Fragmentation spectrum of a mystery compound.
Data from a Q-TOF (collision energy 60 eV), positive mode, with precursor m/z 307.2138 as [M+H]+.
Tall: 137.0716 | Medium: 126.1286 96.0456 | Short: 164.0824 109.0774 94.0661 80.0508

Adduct [M+H]+ -> M = 307.2138 - 1.0073 = 306.2065 Da
Filtering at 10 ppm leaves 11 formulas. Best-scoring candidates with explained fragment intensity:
C13H27FN4O3 -0.6 ppm, 97%
C9H26N10S +0.9 ppm, 100%
C16H26N4O2 +3.1 ppm, 100%
No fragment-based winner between C16H26N4O2 and C9H26N10S; C16H26N4O2 is assigned (+3.1 ppm, RDBE 6).
The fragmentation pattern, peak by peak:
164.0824 C8H10N3O+, loss of C8H17NO
137.0716 C7H9N2O+, loss of C9H18N2O
126.1286 C8H16N+, loss of C8H11N3O2
96.0456 C5H6NO+, loss of C11H21N3O
Bond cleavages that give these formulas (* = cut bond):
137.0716 *Cc1c(C)nc(C)[nH]c1=O
126.1286 *C(C)CN1CCCCC1
96.0456 *CC(=O)NC(C)C*
Output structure Cc1nc(C)c(CC(=O)NC(C)CN2CCCCC2)c(=O)[nH]1, formula C16H26N4O2.
